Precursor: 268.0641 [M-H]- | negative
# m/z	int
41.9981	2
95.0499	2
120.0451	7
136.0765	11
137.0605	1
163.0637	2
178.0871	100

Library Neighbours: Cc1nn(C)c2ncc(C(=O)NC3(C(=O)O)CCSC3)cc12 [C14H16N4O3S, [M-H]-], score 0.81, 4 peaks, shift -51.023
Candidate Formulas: C7H16ClN5O2S (+0.2 ppm), C15H12ClN3 (-2.2 ppm), C12H15NO4S (-3.0 ppm), C16H7N5 (+4.6 ppm); 9 CHNOPSFCl formulas within 5 ppm
Formula: C12H15NO4S
Fragments: 178.0871 C10H12NO2-, 136.0765 C8H10NO-, 120.0451 C7H6NO-
Smiles: Cc1cc(C(=O)NC2(C(=O)O)CCSC2)c(C)o1
Instrument: Orbitrap ID-X
Collision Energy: NCE 30
